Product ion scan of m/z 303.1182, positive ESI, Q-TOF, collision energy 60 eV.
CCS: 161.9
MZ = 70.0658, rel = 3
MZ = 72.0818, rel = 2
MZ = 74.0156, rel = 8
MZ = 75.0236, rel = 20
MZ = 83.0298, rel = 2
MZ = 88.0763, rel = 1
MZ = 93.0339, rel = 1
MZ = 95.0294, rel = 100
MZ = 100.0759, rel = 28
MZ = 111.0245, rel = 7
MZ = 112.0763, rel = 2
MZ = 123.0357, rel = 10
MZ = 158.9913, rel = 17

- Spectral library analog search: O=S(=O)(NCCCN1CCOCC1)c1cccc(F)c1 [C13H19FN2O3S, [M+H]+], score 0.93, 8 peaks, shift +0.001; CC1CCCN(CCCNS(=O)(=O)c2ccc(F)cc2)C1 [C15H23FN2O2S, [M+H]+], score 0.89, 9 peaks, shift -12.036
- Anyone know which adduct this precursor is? [M+H]+
- Monoisotopic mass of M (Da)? 302.1100
- Formula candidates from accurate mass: C13H19FN2O3S (+2.9 ppm), C12H24ClFO3S (-3.1 ppm), C13H14N6O3 (-6.0 ppm), C21H18S (-6.6 ppm), C11H19ClN6S (+9.5 ppm); 48 CHNOPSFCl formulas within 10 ppm
- Molecular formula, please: C13H19FN2O3S
- Deduced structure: O=S(=O)(NCCCN1CCOCC1)c1ccccc1F
